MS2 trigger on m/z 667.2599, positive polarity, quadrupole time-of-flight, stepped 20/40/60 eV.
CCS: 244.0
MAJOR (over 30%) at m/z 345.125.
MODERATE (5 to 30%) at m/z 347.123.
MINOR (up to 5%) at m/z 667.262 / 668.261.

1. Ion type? [2M+Na]+
2. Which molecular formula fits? C16H22N2O3S
3. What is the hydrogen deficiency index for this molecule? 7
